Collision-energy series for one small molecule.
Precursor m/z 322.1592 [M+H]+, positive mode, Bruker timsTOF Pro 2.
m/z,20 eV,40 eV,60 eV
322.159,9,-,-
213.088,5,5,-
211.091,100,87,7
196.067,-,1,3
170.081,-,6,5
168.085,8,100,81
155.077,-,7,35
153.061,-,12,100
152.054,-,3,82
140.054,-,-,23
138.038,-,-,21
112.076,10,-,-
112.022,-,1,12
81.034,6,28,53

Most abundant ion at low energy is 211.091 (C10H15N2OS+); at high energy it is 153.061 (C8H11NS+).
Question: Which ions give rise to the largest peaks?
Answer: 211.091 C10H15N2OS+; 168.085 C9H14NS+; 155.077 C8H13NS+; 153.061 C8H11NS+; 152.054 C8H10NS+; 140.054 C7H10NS+; 138.038 C7H8NS+; 112.022 C5H6NS+
Question: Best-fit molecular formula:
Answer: C16H23N3O2S
Question: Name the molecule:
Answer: 1-[2-(4-tert-butyl-1,3-thiazol-2-yl)ethyl]-3-[(furan-2-yl)methyl]-3-methylurea
Question: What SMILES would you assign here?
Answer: CN(Cc1ccco1)C(=O)NCCc1nc(C(C)(C)C)cs1
